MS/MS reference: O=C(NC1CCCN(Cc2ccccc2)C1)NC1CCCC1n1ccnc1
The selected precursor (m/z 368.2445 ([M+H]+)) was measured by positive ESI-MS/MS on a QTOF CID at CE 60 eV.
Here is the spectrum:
#mz  intensity
178.0970  7
174.1274  5
91.0543  100
84.0805  10
69.0448  12
67.0542  4
65.0384  3
Ion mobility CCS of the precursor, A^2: 184.8
